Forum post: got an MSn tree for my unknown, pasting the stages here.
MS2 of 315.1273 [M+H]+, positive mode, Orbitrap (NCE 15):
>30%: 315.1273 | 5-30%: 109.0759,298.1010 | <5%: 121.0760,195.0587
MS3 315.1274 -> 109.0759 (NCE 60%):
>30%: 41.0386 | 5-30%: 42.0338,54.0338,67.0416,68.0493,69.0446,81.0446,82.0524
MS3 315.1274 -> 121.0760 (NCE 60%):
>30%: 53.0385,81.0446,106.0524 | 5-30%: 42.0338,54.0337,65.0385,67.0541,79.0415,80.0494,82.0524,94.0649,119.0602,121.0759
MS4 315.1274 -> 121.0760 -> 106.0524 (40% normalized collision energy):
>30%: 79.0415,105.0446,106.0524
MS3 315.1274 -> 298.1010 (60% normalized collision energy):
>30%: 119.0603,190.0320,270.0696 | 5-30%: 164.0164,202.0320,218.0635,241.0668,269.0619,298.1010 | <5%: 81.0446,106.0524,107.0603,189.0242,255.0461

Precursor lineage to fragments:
C16H19N4OS+ -(C10H10N2OS)-> C6H9N2+
C16H19N4OS+ -(C9H10N2OS)-> C7H9N2+ -(CH3)-> C6H6N2+
C16H19N4OS+ -(H3N)-> C16H16N3OS+
1. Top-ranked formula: C16H18N4OS
2. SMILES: c12ccc(OCC)cc1sc(N1CC(Cn3ccnc3)C1)n2
